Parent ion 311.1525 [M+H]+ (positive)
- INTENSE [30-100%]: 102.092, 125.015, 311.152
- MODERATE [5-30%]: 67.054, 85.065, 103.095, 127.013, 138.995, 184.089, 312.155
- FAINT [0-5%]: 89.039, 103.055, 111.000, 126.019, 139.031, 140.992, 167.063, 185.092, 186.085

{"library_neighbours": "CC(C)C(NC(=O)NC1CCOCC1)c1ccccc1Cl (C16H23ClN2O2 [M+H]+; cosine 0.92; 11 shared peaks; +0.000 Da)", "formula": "C16H23ClN2O2", "precursor_ion": "C16H24ClN2O2+", "fragments": "125.015 C7H6Cl+; 102.092 C5H12NO+; 85.065 C5H9O+", "diagnostic_ions": "125.015 = chlorobenzyl", "smiles": "CC(C)(CNC(=O)NCC1CCOC1)c1ccccc1Cl", "instrument": "Bruker timsTOF Pro 2", "collision_energy": "stepped 20/40/60 eV", "ccs": "166.2"}
